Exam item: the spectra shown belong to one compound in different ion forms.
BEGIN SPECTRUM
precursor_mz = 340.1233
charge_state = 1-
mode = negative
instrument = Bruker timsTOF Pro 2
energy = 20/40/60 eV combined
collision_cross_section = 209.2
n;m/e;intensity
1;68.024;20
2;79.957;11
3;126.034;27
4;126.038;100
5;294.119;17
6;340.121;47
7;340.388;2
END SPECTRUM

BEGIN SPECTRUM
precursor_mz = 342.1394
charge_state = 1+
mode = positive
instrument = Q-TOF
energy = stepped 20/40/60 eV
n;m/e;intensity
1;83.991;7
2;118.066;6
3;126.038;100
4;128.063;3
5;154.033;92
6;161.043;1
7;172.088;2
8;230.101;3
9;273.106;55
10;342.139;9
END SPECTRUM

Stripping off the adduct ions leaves 341.1306 from 340.1233 as [M-H]-, 341.1321 from 342.1394 as [M+H]+.
Formula:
C17H19N5OS
Peak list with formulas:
from the [M-H]- precursor, 126.038 C6H8NS-; 126.034 C9H4N-; 68.024 C2H2N3-
Deduced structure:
CCCc1ncc(C(=O)NCc2ccccc2Cn2cncn2)s1
Identified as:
2-propyl-N-({2-[(1H-1,2,4-triazol-1-yl)methyl]phenyl}methyl)-1,3-thiazole-5-carboxamide
